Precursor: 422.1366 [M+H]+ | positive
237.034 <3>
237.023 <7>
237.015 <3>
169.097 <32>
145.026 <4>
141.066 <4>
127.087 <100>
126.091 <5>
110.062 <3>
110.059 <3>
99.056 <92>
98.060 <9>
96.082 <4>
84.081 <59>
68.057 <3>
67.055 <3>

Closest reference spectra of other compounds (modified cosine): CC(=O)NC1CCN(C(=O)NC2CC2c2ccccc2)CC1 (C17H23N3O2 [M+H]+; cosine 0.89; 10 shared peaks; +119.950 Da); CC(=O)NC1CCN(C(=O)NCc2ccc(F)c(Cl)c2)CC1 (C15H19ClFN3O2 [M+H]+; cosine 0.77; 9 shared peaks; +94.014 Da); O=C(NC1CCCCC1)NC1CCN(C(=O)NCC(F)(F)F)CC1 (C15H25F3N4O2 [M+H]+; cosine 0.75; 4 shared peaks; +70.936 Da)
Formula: C17H22F3N3O4S
Identify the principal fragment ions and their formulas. 127.087 C6H11N2O+; 99.056 C4H7N2O+; 84.081 C5H10N+
What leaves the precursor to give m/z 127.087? C11H12F3NO3S
Tentative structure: CC(=O)NC1CCN(C(=O)NCc2cc(C(F)(F)F)cc(S(C)(=O)=O)c2)CC1
Which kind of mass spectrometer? Bruker timsTOF Pro 2
Energy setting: 60 eV
Collision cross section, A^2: 218.6
